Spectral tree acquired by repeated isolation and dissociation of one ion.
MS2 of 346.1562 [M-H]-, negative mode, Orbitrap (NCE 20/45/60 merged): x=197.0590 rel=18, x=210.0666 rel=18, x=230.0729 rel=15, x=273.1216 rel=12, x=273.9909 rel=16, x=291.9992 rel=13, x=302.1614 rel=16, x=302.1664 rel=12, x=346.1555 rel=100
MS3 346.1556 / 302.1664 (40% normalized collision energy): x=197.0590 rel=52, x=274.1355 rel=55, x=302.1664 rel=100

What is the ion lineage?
C18H21FN3O3-, minus CO2 gives C17H21FN3O-
1. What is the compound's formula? C18H22FN3O3
2. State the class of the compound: Quinoline carboxylic acids
3. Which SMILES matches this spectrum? O=C(O)c1cn(CC)c2cc(NC3CCCCC3)c(F)c(N)c2c1=O
